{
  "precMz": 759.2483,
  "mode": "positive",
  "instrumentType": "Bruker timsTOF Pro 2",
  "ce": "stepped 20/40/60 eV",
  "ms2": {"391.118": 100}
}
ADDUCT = [2M+Na]+
FORMULA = C19H17FN4O3
PRECURSOR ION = C38H34F2N8NaO6+
FRAGMENTS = 391.118 C19H17FN4NaO3+
